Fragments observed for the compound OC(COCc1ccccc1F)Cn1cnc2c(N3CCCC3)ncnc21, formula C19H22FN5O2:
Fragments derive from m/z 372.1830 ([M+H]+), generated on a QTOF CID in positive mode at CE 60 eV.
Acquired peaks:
83.0294:112 94.0403:25 109.0452:999[C7H6F+] 119.0357:71[C5H3N4+] 120.0431:29 121.0513:75[C5H5N4+] 134.0588:34 136.0624:79 148.0623:636[C6H6N5+] 160.0623:68[C7H6N5+] 161.0693:38 162.0773:28[C7H8N5+] 188.0935:141[C9H10N5+] 190.1094:654 202.1093:37[C10H12N5+] 234.0994:20[C10H12N5O2+]
